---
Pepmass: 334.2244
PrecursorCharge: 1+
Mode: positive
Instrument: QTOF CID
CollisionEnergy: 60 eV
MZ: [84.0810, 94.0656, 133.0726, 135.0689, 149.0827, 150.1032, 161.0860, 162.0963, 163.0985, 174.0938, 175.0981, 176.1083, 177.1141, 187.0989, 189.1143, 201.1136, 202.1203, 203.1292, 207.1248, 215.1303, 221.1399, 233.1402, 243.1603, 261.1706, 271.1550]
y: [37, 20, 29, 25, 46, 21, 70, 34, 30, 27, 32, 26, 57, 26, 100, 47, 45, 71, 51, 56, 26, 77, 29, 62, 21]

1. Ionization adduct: [M+H]+
2. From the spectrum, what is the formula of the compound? C17H27N5O2
3. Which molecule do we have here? N-ethyl-1-{6-[2-(hydroxymethyl)pyrrolidin-1-yl]pyrimidin-4-yl}piperidine-3-carboxamide
4. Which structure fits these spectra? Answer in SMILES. CCNC(=O)C1CCCN(c2cc(N3CCCC3CO)ncn2)C1
